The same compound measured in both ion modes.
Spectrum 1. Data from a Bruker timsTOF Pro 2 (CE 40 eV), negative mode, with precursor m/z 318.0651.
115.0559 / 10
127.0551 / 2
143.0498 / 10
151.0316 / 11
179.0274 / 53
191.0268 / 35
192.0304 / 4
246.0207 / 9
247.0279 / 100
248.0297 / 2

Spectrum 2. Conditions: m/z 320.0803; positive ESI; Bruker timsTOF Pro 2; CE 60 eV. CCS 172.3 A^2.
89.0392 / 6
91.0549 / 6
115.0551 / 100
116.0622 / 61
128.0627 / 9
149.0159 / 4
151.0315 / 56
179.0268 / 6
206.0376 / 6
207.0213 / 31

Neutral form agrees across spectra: 319.0724 from 318.0651 as [M-H]-, 319.0730 from 320.0803 as [M+H]+.
What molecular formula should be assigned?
C15H14ClN3O3
Annotated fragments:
from the [M-H]- precursor, 191.0268 C11H8ClO-, 179.0274 C10H8ClO-, 151.0316 C9H8Cl-, 143.0498 C10H7O-, 115.0559 C9H7-
Output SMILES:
CCc1nonc1NC(=O)c1oc2cc(C)c(Cl)cc2c1C
